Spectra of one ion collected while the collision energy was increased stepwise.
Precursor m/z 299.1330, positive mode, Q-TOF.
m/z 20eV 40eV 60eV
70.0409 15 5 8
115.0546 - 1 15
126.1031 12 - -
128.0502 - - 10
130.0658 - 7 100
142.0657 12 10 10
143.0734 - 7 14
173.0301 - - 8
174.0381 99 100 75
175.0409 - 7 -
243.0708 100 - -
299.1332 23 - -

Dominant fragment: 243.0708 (C12H11N4S+) at low energy, 130.0658 (C9H8N+) at high energy.
What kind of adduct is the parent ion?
[M+H]+
Formula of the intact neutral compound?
C16H18N4S
Please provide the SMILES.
CC(C)(C)n1cnnc1SCc1cnc2ccccc2c1
Which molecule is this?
3-{[(4-tert-butyl-4H-1,2,4-triazol-3-yl)sulfanyl]methyl}quinoline
